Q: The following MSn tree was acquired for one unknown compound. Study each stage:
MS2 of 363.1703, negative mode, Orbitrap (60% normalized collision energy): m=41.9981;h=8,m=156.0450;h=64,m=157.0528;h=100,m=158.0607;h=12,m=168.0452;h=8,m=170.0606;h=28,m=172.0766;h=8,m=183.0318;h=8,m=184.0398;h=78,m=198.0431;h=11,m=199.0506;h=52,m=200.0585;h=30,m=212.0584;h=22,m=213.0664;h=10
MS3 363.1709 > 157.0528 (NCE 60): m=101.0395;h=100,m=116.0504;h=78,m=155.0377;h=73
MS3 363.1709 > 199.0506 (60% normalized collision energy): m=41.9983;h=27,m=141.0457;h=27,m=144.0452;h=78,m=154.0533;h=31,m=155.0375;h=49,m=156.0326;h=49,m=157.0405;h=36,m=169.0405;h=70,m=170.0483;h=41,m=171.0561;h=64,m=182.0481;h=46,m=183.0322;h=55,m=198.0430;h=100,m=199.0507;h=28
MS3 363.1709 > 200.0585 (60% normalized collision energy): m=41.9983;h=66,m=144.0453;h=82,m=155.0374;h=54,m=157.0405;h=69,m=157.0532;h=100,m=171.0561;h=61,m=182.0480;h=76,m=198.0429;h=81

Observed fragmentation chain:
C22H23N2O3- -(C12H16NO2)-> C10H7NO-
C22H23N2O3- -(C11H16O)-> C11H7N2O2-
C22H23N2O3- -(C11H15O)-> C11H8N2O2-
ADDUCT: [M-H]-
FORMULA: C22H24N2O3
SMILES: [nH]1cc(C=CC(=O)NCCc2ccccc2OCC)c2cccc(OC)c12
